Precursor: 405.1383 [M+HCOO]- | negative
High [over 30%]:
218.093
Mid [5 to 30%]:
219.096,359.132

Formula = C18H18F2N4O2
Fragments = 359.132 C18H17F2N4O2-; 218.093 C11H12N3O2-
Smiles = O=C(NC1CCc2[nH]ncc2C1)C1CC(=O)N(c2ccc(F)cc2F)C1
Instrument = Bruker timsTOF Pro 2
Collision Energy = 20 eV
Ccs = 196.2
